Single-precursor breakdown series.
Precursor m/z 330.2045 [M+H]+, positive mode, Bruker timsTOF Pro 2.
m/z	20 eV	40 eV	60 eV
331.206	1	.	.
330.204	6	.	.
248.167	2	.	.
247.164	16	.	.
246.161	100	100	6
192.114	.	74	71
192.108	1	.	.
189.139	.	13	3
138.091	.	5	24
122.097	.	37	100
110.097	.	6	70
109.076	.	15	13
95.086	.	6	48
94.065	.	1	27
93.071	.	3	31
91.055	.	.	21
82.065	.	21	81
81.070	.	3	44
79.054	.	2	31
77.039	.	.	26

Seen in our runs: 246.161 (C14H20N3O+) tops the low-energy scan, 122.097 (C8H12N+) tops the high-energy scan.
Which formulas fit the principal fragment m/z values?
246.161 C14H20N3O+, 192.114 C10H14N3O+, 189.139 C12H17N2+, 122.097 C8H12N+, 110.097 C7H12N+, 109.076 C6H9N2+, 95.086 C7H11+, 93.071 C7H9+
What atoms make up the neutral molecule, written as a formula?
C16H23N7O
Which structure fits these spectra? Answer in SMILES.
Cn1nnnc1CN1CC2CCCC2(c2nc(CC3CC3)no2)C1
